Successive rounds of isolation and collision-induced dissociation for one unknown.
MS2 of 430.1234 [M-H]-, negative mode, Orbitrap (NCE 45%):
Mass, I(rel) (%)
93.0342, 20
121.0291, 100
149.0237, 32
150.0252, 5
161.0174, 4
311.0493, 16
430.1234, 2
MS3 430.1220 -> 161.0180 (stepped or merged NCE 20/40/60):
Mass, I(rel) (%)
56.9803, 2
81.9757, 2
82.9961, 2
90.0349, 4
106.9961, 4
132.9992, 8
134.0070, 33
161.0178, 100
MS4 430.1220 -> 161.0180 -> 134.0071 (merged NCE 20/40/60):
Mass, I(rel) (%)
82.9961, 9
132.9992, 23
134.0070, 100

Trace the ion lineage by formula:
C24H20N3O3S- -(C16H15NO3)-> C8H5N2S- -(CHN)-> C7H4NS-
formula	C24H21N3O3S
smiles	N#Cc1c(NC(=O)C2COc3ccccc3O2)sc2c1CCN(Cc1ccccc1)C2
